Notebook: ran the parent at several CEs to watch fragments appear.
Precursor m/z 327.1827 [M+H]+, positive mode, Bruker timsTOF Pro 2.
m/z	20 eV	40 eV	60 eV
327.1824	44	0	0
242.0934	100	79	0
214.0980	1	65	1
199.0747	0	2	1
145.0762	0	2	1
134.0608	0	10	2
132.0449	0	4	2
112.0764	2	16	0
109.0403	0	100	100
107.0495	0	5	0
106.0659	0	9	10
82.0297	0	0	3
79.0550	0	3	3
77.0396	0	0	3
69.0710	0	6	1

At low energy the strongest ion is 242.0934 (C13H12N3O2+), but at high energy 109.0403 (C5H5N2O+) outgrows it.
Question: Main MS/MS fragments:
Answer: 242.0934 C13H12N3O2+; 214.0980 C12H12N3O+; 112.0764 C6H10NO+; 109.0403 C5H5N2O+; 106.0659 C7H8N+
Question: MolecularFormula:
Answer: C18H22N4O2
Question: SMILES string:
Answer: Cc1ccc(NC(=O)c2cn[nH]c2C)cc1C(=O)N1CCCCC1
Question: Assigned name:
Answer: 5-methyl-N-[4-methyl-3-(piperidine-1-carbonyl)phenyl]-1H-pyrazole-4-carboxamide
